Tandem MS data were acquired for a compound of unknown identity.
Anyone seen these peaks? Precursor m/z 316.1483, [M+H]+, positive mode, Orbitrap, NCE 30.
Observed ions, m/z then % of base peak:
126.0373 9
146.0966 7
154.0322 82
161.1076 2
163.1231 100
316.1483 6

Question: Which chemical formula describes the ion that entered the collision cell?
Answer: C17H22N3OS+
Question: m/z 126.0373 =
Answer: C6H8NS+
Question: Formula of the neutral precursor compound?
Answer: C17H21N3OS
Question: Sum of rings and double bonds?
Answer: 9
Question: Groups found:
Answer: amide; pyridine; piperidine; thiazole
Question: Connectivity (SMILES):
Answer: c1(C2CCN(C(=O)Cc3csc(CC)n3)CC2)ccccn1
Question: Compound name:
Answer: 2-(2-ethyl-1,3-thiazol-4-yl)-1-[4-(pyridin-2-yl)piperidin-1-yl]ethan-1-one
